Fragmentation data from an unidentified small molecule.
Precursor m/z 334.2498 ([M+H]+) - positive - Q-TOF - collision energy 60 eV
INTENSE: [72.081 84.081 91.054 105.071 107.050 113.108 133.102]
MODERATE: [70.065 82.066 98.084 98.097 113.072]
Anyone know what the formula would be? C19H31N3O2. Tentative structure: CC(C)(C)c1cccc(OCCCN2CCCN(C(N)=O)CC2)c1. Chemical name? 4-[3-(3-tert-butylphenoxy)propyl]-1,4-diazepane-1-carboxamide.
